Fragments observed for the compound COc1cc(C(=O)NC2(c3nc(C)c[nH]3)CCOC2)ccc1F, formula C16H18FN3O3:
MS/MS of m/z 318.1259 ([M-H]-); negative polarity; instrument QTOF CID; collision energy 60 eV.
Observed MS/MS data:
mz: [147.0557, 121.0769, 120.0688, 119.0605, 110.0173, 106.0532, 90.0108, 89.0035]
I: [10, 100, 12, 14, 97, 7, 9, 18]
ann: ["C8H7N2O-", "C7H9N2-", null, "C7H7N2-", null, null, null, "C6HO-"]
Collision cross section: 178.2
